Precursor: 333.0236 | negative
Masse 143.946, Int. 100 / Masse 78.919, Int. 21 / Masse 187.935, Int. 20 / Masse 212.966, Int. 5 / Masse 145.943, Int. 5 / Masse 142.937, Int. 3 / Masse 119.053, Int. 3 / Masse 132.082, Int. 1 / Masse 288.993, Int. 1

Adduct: [M-H]-
Formula: C15H15BrN2O2
Precursor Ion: C15H14BrN2O2-
Fragments: 212.966 C7H6BrN2O-, 143.946 C4H3BrN-, 78.919 Br-
Diagnostic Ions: 78.919 = bromide
Rdbe: 9
Groups: amide, benzene ring, morpholine, aryl bromide
Smiles: c1cccc(C2CN(C(=O)c3cc(Br)c[nH]3)CCO2)c1
Name: 4-(4-bromo-1H-pyrrole-2-carbonyl)-2-phenylmorpholine
Instrument: Bruker timsTOF Pro 2
Collision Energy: 40 eV
Ccs: 171.2
